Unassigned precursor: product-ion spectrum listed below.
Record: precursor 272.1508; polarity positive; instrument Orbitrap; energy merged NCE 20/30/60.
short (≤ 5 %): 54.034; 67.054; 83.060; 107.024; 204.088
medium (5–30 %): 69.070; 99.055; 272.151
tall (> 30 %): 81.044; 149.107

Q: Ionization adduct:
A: [M+H]+
Q: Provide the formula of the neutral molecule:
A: C14H17N5O
Q: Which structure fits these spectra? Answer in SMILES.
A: O=C(NCc1ccn(C2CCCC2)n1)c1cncnc1
